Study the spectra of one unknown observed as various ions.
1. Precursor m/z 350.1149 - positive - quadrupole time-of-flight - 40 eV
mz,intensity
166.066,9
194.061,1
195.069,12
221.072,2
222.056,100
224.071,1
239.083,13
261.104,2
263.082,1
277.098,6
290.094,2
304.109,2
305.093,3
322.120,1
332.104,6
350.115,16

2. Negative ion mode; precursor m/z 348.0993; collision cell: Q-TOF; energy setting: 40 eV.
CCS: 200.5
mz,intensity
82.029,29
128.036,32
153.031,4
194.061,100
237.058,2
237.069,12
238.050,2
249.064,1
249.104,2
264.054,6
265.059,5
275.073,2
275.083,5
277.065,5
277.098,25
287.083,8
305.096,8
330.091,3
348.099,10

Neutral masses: 349.1076 from 350.1149 as [M+H]+; 349.1066 from 348.0993 as [M-H]-.
Give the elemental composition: C19H15N3O4. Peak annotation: from the [M-H]- precursor, 305.096 C18H13N2O3-; 277.098 C17H13N2O2-; 237.069 C14H9N2O2-; 194.061 C13H8NO-; 82.029 C4H4NO-. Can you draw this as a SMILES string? O=C1CCC(NC(=O)c2ccc3nc(-c4ccccc4)oc3c2)C(=O)N1. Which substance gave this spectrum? N-(2,6-dioxopiperidin-3-yl)-2-phenyl-1,3-benzoxazole-6-carboxamide.
